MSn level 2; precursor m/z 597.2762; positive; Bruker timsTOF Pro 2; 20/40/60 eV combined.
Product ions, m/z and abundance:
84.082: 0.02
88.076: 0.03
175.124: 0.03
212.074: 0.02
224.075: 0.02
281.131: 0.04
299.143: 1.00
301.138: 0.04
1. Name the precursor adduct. [2M+H]+
2. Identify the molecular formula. C14H22N2O3S
3. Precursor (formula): C28H45N4O6S2+
4. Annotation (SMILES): CCS(=O)(=O)c1ccc(N2CCN(CCO)CC2)cc1
